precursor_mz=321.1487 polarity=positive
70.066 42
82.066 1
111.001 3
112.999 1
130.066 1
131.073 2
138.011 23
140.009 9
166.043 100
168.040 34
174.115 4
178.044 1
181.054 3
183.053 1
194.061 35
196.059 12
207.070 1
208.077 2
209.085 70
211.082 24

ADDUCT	[M+H]+
NEUTRAL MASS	320.1404
CANDIDATE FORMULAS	C9H20F4N6S (+2.5 ppm), C16H21ClN4O (+3.2 ppm), C11H21ClF4N4 (+7.3 ppm), C14H25O6P (+8.0 ppm); 44 CHNOPSFCl formulas within 10 ppm
FORMULA	C16H21ClN4O
FRAGMENTS	209.085 C11H14ClN2+; 174.115 C11H14N2+; 166.043 C9H9ClN+; 138.011 C7H5ClN+; 70.066 C4H8N+
SMILES	CC(C)c1nnc(CN2CCN(c3cccc(Cl)c3)CC2)o1
NAME	1-(3-chlorophenyl)-4-{[5-(propan-2-yl)-1,3,4-oxadiazol-2-yl]methyl}piperazine
INSTRUMENT	Bruker timsTOF Pro 2
COLLISION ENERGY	40 eV
CCS	176.9
